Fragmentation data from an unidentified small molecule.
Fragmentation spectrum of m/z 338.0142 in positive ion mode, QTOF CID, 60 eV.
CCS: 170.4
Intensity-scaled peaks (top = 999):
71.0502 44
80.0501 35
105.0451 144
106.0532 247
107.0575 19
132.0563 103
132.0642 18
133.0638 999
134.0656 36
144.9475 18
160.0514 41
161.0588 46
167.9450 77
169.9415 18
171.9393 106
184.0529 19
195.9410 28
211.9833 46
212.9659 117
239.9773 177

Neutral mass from [M+H]+: 338.0142 - 1.0073 = 337.0069 Da.
Elemental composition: C13H12BrN3O3, +2.1 ppm, RDBE 9.
Consistent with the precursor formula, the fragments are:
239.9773 C8H7BrN3O+, loss of C5H6O2
211.9833 C7H7BrN3+, loss of C6H6O3
160.0514 C8H6N3O+, loss of C5H7BrO2
132.0563 C7H6N3+, loss of C6H7BrO3
80.0501 C5H6N+, loss of C8H7BrN2O3
71.0502 C4H7O+, loss of C9H6BrN3O2
Putative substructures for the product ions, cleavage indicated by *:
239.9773 *Nc1cc(-c2ccc(Br)o2)ncn1
160.0514 *Nc1cc(-c2ccc(*)o2)ncn1
71.0502 *C1CCCO1
Record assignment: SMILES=O=C(Nc1cc(-c2ccc(Br)o2)ncn1)C1CCCO1; formula=C13H12BrN3O3
